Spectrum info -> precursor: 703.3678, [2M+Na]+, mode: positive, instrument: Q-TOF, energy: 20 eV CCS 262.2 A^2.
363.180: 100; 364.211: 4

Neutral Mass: 340.1899
Formula: C19H24N4O2
Fragments: 363.180 C19H24N4NaO2+
